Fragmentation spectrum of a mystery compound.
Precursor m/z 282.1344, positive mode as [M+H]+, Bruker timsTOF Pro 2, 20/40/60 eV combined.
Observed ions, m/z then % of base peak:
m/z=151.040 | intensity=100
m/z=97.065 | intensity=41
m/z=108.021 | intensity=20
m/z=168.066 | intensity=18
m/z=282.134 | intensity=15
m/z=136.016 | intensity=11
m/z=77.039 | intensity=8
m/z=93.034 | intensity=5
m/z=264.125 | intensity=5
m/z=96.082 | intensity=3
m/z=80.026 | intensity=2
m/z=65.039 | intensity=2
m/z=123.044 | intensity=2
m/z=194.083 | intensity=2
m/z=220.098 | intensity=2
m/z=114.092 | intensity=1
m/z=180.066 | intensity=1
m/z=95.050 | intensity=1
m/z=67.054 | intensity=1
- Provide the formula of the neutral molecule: C14H19NO5
- What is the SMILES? COc1cccc(C(=O)NCC2(O)CCOC2C)c1O
